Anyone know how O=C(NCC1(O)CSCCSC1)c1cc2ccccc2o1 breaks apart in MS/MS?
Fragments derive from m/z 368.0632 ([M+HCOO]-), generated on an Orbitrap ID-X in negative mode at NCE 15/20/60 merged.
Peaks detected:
41.998 9
44.998 16
58.996 16
98.025 6
117.035 15
126.002 2
198.056 5
216.066 2
262.053 8
304.046 4
322.057 100
